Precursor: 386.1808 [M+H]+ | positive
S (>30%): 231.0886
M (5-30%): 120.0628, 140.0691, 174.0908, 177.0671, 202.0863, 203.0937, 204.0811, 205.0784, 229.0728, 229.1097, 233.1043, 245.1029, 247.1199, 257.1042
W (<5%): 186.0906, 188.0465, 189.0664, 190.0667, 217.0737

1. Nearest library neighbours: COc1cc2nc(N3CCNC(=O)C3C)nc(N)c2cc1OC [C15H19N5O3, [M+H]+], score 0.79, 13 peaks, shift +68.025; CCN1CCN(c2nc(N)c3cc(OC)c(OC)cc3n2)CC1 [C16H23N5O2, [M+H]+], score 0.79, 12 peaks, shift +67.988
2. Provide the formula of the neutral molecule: C17H22F3N5O2
3. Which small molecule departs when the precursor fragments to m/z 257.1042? C4H10F3N
4. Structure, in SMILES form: COc1cc2nc(N3CCN(C(C)C(F)(F)F)CC3)nc(N)c2cc1OC
5. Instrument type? Bruker timsTOF Pro 2
6. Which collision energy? 60 eV
7. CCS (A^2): 193.5
